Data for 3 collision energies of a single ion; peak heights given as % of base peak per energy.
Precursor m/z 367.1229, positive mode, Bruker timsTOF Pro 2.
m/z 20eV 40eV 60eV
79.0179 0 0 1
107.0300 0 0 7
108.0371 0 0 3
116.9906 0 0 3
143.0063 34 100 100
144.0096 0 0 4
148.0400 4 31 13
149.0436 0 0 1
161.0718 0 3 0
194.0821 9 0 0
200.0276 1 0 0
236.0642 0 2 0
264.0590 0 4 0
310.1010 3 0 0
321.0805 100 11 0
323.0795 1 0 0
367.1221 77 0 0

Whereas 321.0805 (C16H15ClFN2O2+) is the most intense fragment under gentle conditions, 143.0063 (C7H5ClF+) prevails under harsh ones.
{"adduct": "[M+H]+", "fragments": "321.0805 C16H15ClFN2O2+, 143.0063 C7H5ClF+", "formula": "C18H20ClFN2O3", "smiles": "c1(CN(C)C(=O)c2c(C)[nH]c(C(=O)OCC)c2C)c(F)cccc1Cl"}
